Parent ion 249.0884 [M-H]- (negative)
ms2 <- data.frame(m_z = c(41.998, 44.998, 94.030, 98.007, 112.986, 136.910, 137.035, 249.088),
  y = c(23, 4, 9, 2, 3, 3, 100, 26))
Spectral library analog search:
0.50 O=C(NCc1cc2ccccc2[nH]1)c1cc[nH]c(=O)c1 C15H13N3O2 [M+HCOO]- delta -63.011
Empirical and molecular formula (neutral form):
C12H14N2O4
What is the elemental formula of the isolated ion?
C12H13N2O4-
Please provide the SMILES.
O=C(NCC1(C(=O)O)CCC1)c1cc[nH]c(=O)c1
Which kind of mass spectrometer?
Orbitrap ID-X
Collision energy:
NCE 30%
